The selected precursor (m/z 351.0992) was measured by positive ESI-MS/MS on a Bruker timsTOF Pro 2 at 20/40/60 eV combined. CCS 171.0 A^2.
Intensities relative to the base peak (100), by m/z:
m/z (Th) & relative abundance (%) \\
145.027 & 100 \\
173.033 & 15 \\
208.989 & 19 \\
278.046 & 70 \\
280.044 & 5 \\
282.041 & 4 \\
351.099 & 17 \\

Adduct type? [M+H]+. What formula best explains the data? C14H17F3N2O3S. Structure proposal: CN(C)C(=O)C1CCCN1S(=O)(=O)c1cccc(C(F)(F)F)c1.
